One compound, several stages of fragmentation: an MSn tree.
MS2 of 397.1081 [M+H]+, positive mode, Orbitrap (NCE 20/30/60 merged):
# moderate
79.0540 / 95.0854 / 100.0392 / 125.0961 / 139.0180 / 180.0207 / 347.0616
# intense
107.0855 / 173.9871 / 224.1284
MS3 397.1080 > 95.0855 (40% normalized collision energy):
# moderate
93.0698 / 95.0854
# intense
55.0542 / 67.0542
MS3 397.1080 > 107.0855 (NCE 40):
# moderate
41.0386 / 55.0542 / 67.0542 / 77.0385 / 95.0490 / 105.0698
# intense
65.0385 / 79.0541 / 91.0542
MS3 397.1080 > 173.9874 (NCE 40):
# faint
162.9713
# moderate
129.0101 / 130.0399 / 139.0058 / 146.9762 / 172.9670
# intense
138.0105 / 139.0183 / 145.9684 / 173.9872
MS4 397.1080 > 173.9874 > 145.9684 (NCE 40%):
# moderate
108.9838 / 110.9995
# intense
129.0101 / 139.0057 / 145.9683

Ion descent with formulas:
C19H23Cl2N2O3+ -(C12H12Cl2N2O3)-> C7H11+
C19H23Cl2N2O3+ -(C11H12Cl2N2O3)-> C8H11+
C19H23Cl2N2O3+ -(C12H17NO3)-> C7H6Cl2N+ -(CH2N)-> C6H4Cl2+
{"formula": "C19H22Cl2N2O3", "smiles": "O=C(C1CC(=O)N(c2cc(Cl)cc(Cl)c2)C1)N1CC(C2CCOCC2)C1"}
